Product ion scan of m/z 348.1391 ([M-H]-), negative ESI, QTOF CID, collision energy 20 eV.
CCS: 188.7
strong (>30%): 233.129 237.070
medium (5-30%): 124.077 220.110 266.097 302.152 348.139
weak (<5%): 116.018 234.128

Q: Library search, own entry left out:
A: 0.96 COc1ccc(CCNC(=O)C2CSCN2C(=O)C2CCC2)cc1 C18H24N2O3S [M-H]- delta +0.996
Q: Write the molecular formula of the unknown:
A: C17H23N3O3S
Q: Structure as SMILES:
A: O=C(NCc1ccc(C)nc1OC)C1CSCN1C(=O)C1CCC1
